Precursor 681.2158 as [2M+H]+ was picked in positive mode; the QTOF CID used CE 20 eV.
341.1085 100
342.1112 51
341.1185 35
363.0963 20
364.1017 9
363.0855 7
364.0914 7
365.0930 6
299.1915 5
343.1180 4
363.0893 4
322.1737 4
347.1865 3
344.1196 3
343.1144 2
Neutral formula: C16H15F3N2O3
double_bond_equivalents: 9
